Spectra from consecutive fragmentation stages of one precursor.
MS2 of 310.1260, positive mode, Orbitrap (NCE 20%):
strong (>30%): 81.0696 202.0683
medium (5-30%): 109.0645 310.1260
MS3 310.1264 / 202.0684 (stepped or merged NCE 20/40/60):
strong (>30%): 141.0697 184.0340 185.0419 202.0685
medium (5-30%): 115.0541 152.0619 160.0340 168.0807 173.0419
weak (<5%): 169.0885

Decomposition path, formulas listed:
C19H20NOS+, minus C7H8O gives C12H12NS+
{"adduct": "[M+H-H2O]+", "formula": "C19H21NO2S", "smiles": "O=C(NCC(O)c1ccc(-c2cccs2)cc1)C1CC=CCC1"}
